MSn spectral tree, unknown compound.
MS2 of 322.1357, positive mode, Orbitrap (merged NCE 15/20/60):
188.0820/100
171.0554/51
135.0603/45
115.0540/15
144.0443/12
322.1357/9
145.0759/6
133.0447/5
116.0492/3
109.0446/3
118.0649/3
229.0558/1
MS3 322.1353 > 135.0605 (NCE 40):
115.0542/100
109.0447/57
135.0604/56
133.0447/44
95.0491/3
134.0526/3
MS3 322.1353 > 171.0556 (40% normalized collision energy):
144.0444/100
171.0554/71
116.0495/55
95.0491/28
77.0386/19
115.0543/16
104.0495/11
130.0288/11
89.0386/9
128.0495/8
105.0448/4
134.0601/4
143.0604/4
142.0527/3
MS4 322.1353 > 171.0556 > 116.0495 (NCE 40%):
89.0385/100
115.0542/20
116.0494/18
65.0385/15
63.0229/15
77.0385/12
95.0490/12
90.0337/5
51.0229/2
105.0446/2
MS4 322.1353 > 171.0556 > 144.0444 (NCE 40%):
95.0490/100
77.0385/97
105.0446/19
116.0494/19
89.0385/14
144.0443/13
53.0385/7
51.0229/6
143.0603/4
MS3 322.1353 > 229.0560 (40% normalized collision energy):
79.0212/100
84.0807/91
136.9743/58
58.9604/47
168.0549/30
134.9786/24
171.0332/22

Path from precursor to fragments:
C19H17FN3O+ -(C10H9N3O)-> C9H8F+
C19H17FN3O+ -(C9H10FN)-> C10H7N2O+ -(C2HNO)-> C8H6N+
C19H17FN3O+ -(C9H10FN)-> C10H7N2O+ -(CHN)-> C9H6NO+
Q: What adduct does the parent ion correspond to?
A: [M+H]+
Q: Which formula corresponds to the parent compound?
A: C19H16FN3O
Q: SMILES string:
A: O=C(NC1CCc2ccc(F)cc21)c1cn[nH]c1-c1ccccc1
